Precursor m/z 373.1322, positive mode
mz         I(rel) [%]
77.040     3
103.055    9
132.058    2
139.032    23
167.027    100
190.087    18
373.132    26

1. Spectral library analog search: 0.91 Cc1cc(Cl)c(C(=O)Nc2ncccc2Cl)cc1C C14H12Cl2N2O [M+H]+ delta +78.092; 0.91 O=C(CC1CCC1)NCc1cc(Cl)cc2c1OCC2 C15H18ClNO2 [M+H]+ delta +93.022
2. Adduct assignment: [M+H]+
3. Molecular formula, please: C20H21ClN2O3
4. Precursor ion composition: C20H22ClN2O3+
5. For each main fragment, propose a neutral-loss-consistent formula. 190.087 C11H12NO2+, 167.027 C9H8ClO+, 139.032 C8H8Cl+, 103.055 C8H7+
6. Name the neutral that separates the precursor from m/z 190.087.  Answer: C9H10ClNO
7. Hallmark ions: 77.040 = phenyl
8. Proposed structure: C1CCCc2[nH]c(=O)c(C(=O)NCc3cc(Cl)cc4c3OCC4)cc2C1
9. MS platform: Bruker timsTOF Pro 2
10. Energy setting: 20/40/60 eV combined
11. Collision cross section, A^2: 193.4
